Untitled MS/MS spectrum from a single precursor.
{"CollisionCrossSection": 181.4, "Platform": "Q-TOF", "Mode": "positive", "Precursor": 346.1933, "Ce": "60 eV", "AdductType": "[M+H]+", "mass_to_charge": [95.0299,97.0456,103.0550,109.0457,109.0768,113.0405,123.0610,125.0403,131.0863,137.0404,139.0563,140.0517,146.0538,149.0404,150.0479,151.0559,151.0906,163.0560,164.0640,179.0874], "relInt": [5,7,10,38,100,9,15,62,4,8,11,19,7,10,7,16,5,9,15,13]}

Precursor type [M+H]+; M(neutral) = 346.1933 - 1.0073 = 345.1860 Da.
Formula: C19H24FN3O2, +2.2 ppm, RDBE 9 (one of 40 candidates at 10 ppm).
Breaking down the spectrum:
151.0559 C9H8FO+, loss of C10H17N3O
140.0517 C7H7FNO+, loss of C12H18N2O
125.0403 C7H6FO+, loss of C12H19N3O
123.0610 C8H8F+, loss of C11H17N3O2
109.0457 C7H6F+, loss of C12H19N3O2; fluorobenzyl
Which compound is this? 3-(1,5-dimethyl-1H-pyrazol-4-yl)-N-(7-fluoro-2,2-dimethyl-3,4-dihydro-2H-1-benzopyran-4-yl)propanamide, C19H24FN3O2, SMILES Cc1c(CCC(=O)NC2CC(C)(C)Oc3cc(F)ccc32)cnn1C.
